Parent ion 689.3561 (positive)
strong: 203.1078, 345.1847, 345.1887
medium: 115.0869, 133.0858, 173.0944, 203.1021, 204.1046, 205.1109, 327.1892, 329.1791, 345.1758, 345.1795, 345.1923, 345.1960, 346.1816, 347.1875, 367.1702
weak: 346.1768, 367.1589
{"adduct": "[2M+H]+", "formula": "C19H24N2O4", "fragments": "345.1795 C19H25N2O4+; 203.1078 C13H15O2+; 173.0944 C12H13O+; 115.0869 C5H11N2O+", "smiles": "O=C1NCCCC1NC(=O)C1(c2ccc3c(c2)OCO3)CCCCC1", "name": "1-(1,3-dioxaindan-5-yl)-N-(2-oxopiperidin-3-yl)cyclohexane-1-carboxamide", "instrument": "Bruker timsTOF Pro 2", "collision_energy": "40 eV", "ccs": "260.0"}
